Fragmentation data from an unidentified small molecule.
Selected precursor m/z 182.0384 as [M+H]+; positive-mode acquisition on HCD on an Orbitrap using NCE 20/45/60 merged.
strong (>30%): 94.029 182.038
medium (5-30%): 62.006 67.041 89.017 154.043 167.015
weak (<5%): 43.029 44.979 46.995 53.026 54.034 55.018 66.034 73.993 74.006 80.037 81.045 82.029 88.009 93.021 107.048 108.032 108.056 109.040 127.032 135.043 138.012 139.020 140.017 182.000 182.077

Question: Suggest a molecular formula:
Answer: C7H7N3OS
Question: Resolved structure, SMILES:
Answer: CSc1n[nH]c(-c2ccco2)n1
